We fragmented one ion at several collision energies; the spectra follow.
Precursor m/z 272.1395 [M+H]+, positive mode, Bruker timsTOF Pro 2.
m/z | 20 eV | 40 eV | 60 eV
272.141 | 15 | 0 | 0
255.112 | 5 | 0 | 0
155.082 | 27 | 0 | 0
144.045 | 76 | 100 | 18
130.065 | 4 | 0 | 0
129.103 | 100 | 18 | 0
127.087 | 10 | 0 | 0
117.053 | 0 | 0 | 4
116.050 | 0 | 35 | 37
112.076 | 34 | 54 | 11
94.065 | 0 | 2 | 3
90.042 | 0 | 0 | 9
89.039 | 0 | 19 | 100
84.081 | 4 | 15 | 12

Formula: C15H17N3O2
Smiles: NC(=O)C1CCN(C(=O)c2cc3ccccc3[nH]2)CC1
